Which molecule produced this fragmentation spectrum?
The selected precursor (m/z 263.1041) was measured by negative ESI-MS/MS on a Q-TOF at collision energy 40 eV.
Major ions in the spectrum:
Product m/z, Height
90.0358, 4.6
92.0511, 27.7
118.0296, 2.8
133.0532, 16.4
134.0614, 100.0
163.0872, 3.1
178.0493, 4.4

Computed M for [M-H]-: 263.1041 + 1.0073 = 264.1114
Accurate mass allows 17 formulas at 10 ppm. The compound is C13H16N2O4 (+1.4 ppm, 7 rings plus double bonds).
Can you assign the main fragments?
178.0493 C9H8NO3-, loss of C4H7NO
163.0872 C9H11N2O-, loss of C4H4O3
134.0614 C8H8NO-, loss of C5H7NO3
133.0532 C8H7NO-, loss of C5H8NO3
92.0511 C6H6N-, loss of C7H9NO4
90.0358 C6H4N-, loss of C7H11NO4
Product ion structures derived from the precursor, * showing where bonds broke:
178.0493 *OC(=O)c1cccc(NC(C)=O)c1
134.0614 *c1cccc(NC(C)=O)c1
133.0532 *c1cccc(NC(C)=O)c1
92.0511 *Nc1cccc(*)c1
These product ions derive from CCNC(=O)COC(=O)c1cccc(NC(C)=O)c1, molecular formula C13H16N2O4.
